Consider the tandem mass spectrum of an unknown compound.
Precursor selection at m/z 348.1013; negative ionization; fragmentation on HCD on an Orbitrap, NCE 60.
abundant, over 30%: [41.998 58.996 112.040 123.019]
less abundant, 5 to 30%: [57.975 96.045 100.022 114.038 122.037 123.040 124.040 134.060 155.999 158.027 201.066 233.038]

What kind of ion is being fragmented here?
[M-H]-
Formula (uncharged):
C16H19N3O4S
Identify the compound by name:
cephradine
Molecular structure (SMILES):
CC1=C(C(=O)O)N2C(=O)C(NC(=O)C(N)C3=CCC=CC3)C2SC1
